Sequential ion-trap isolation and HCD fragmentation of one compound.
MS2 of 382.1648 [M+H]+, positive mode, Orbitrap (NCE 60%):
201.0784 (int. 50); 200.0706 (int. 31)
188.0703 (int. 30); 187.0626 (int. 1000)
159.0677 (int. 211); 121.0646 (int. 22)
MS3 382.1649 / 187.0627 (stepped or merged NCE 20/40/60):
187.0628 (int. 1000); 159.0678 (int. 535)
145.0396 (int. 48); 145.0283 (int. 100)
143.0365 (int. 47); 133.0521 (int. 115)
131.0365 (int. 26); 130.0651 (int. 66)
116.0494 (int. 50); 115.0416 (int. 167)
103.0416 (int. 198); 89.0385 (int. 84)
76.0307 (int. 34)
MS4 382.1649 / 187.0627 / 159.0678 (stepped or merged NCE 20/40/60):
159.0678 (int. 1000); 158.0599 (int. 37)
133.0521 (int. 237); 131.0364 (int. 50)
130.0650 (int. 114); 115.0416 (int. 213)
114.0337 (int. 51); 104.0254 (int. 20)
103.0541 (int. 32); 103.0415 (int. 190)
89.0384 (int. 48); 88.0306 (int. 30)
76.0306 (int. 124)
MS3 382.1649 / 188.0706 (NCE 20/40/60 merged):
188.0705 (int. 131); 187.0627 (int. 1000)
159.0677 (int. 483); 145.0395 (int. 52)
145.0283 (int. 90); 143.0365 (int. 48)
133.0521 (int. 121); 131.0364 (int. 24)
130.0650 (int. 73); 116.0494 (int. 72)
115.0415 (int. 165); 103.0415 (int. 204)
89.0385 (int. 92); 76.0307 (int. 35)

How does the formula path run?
C22H24NO5+, minus C11H15O3 gives C11H9NO2+, minus CO gives C10H9NO+
C22H24NO5+, minus C11H14O3 gives C11H10NO2+
Q: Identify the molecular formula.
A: C22H23NO5
Q: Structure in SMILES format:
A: CCOCCn1ccc2c(OCC(=O)c3ccc(OC)cc3)cccc2c1=O
